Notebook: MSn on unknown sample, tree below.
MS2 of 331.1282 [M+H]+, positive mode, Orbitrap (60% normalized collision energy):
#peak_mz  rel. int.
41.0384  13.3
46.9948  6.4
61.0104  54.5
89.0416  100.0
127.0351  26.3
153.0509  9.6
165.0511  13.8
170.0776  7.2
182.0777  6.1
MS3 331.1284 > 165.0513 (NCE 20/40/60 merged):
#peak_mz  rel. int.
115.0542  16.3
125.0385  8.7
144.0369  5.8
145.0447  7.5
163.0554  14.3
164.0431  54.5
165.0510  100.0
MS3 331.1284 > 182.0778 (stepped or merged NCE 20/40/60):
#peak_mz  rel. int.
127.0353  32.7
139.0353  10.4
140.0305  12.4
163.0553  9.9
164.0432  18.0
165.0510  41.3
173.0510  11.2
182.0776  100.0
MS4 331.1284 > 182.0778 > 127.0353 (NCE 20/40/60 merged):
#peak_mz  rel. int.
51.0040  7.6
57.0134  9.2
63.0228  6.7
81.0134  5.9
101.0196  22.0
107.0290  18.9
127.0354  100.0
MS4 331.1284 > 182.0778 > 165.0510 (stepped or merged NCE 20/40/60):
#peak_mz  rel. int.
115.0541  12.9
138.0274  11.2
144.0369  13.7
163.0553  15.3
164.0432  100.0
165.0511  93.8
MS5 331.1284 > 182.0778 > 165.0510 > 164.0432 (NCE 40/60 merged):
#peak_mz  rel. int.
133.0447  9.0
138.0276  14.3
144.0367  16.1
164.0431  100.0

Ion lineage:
C15H21F2N2O2S+ -(C5H14N2O2S)-> C10H7F2+
C15H21F2N2O2S+ -(C5H11NO2S)-> C10H10F2N+ -(C3H5N)-> C7H5F2+
C15H21F2N2O2S+ -(C5H11NO2S)-> C10H10F2N+ -(H3N)-> C10H7F2+ -(H)-> C10H6F2+
FORMULA: C15H20F2N2O2S
SMILES: CSCC(C)NC(=O)NC1CCOC1c1ccc(F)c(F)c1
